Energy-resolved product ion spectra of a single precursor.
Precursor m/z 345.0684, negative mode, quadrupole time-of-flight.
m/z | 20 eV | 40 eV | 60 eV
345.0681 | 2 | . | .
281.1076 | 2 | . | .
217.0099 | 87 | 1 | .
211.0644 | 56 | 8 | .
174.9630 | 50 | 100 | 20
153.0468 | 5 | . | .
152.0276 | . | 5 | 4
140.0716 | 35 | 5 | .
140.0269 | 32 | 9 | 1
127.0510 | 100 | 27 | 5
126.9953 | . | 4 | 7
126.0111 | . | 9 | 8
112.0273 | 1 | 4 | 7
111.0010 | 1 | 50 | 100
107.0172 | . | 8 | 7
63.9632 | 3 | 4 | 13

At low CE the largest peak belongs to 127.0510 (C5H7N2O2-); by high CE, 111.0010 (C6H4Cl-) is largest.
1. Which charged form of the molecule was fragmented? [M-H]-
2. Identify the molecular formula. C14H19ClN2O4S
3. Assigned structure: CNC(=O)C(C)NC(=O)C(C)(C)S(=O)(=O)c1ccc(Cl)cc1
4. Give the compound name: 2-(4-chlorobenzenesulfonyl)-2-methyl-N-[(1R)-1-(methylcarbamoyl)ethyl]propanamide
